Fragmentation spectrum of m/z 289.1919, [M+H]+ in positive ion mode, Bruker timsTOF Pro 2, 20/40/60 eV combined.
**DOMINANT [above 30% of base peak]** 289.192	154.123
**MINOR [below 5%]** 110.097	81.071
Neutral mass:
288.1838
Formula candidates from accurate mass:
C17H24N2O2 (+2.9 ppm), C16H29ClO2 (-3.4 ppm), C10H21FN8O (+8.3 ppm); 11 CHNOPSFCl formulas within 10 ppm
What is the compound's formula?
C17H24N2O2
Interpreted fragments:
154.123 C9H16NO+, 110.097 C7H12N+, 81.071 C6H9+
SMILES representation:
Cc1ccc(NC(=O)CN2CCC3(CCOCC3)C2)cc1
Putative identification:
N-(4-methylphenyl)-2-{8-oxa-2-azaspiro[4.5]decan-2-yl}acetamide
